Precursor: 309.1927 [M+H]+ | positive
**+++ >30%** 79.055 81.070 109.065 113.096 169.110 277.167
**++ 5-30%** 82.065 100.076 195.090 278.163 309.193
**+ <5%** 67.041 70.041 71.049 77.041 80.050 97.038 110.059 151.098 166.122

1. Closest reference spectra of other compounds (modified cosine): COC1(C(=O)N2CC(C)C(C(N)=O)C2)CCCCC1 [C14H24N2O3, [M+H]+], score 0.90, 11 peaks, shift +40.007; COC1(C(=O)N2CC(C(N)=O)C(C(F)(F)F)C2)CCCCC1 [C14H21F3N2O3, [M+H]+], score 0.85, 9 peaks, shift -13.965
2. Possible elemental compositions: C15H24N4O3 (+1.9 ppm), C13H26F2N4S (+2.6 ppm), C12H28N4O3S (-9.0 ppm); 15 CHNOPSFCl formulas within 10 ppm
3. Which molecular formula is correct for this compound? C15H24N4O3
4. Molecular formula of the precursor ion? C15H25N4O3+
5. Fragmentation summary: 277.167 C14H21N4O2+; 169.110 C7H13N4O+; 113.096 C7H13O+; 109.065 C7H9O+; 81.070 C6H9+
6. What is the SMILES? COC1(C(=O)N2CCC(O)(Cn3ccnn3)C2)CCCCC1
7. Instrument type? Bruker timsTOF Pro 2
8. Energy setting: 20/40/60 eV combined
9. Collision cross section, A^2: 170.3
